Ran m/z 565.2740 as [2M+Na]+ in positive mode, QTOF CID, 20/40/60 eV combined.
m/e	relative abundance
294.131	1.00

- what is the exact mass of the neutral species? 271.1420
- What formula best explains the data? C13H21NO5
- Product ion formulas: 294.131 C13H21NNaO5+
